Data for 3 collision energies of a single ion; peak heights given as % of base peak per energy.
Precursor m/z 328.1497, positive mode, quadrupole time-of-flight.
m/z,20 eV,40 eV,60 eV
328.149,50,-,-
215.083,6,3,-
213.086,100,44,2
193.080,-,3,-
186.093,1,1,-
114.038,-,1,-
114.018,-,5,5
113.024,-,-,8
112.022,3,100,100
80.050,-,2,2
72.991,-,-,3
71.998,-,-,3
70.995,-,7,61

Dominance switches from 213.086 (C10H14FN2S+) to 112.022 (C5H6NS+) across the collision energy range.
Selected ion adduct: [M+H]+. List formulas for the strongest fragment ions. 213.086 C10H14FN2S+, 112.022 C5H6NS+. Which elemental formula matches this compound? C15H22FN3O2S. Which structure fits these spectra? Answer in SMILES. Cc1nc(CN2CC(F)CC2CN(C)C2CCOC2=O)cs1.
